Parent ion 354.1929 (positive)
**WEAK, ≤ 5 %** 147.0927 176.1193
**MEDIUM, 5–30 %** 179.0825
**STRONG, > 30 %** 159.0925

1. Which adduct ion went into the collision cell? [M+H]+
2. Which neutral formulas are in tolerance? C19H23N5O2 (+1.3 ppm), C11H28ClN9S (-5.9 ppm), C15H29ClFN3O3 (-7.1 ppm), C16H33ClNO3P (-8.6 ppm), C17H33Cl2NO2 (-9.1 ppm); 34 CHNOPSFCl formulas within 10 ppm
3. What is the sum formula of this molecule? C19H23N5O2
4. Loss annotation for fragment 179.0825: C10H13N3
5. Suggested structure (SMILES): CC1Cc2c(C(=O)NCCc3nc4ccccc4n3C)n[nH]c2C(C)O1
6. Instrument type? Bruker timsTOF Pro 2
7. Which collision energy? 40 eV
8. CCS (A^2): 190.3
